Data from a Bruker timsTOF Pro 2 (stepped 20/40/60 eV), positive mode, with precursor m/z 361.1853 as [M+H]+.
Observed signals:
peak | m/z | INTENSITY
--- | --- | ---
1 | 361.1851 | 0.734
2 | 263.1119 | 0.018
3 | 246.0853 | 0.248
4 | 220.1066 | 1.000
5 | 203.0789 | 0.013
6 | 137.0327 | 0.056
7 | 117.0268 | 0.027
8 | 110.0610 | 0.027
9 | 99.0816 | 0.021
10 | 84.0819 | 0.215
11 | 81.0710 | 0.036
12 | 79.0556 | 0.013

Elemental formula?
C16H23F3N4O2
How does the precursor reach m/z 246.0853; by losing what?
C6H13NO
Diagnostic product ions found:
84.0819 = tetrahydropyridinium (piperidine type)
What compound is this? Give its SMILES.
O=C(NC1CCCOCC1)N1CCC(n2ccc(C(F)(F)F)n2)CC1
